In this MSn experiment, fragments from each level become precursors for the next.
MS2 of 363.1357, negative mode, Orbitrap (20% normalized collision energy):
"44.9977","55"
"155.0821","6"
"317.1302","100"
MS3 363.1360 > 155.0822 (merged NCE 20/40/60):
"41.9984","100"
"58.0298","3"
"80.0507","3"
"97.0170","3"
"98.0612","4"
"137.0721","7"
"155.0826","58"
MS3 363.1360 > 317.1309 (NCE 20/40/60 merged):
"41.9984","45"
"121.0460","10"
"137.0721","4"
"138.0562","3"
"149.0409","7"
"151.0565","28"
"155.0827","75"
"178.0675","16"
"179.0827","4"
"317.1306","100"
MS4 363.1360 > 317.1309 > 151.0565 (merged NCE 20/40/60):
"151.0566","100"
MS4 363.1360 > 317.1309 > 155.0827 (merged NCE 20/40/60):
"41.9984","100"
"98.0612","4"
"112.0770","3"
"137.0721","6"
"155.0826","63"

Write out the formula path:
C18H20FN2O5- -(C11H9FO3)-> C7H11N2O2-
C18H20FN2O5- -(CH2O2)-> C17H18FN2O3- -(C8H10N2O2)-> C9H8FO-
C18H20FN2O5- -(CH2O2)-> C17H18FN2O3- -(C10H7FO)-> C7H11N2O2-
Q: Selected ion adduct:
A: [M+HCOO]-
Q: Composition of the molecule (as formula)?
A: C17H19FN2O3
Q: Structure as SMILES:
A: Cc1c(CNC(=O)C2CCN(C)C(=O)C2)oc2ccc(F)cc12
Q: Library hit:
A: N-[(5-fluoro-3-methyl-1-benzofuran-2-yl)methyl]-1-methyl-2-oxopiperidine-4-carboxamide
